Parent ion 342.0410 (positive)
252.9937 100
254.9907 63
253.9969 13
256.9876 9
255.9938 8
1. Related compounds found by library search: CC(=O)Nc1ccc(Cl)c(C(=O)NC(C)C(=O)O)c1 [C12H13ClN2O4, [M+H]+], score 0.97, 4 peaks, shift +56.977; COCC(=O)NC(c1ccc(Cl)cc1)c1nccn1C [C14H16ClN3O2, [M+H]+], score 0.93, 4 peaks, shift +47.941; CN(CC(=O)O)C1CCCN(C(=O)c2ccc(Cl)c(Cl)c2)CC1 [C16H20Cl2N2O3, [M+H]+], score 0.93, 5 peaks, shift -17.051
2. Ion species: [M+H]+
3. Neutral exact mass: 341.0334
4. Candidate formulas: C14H13Cl2N3O3 (+1.0 ppm), C9H19Cl2F2N3S2 (-8.3 ppm), C10H14ClF5NO2P (-9.9 ppm); 113 CHNOPSFCl formulas within 10 ppm
5. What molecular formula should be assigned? C14H13Cl2N3O3
6. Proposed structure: Cc1cc(C(=O)OC(C)C(N)=O)nn1-c1ccc(Cl)cc1Cl
7. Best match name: 1-carbamoylethyl 1-(2,4-dichlorophenyl)-5-methyl-1H-pyrazole-3-carboxylate
8. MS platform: Bruker timsTOF Pro 2
9. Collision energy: 20 eV
10. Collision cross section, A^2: 173.4
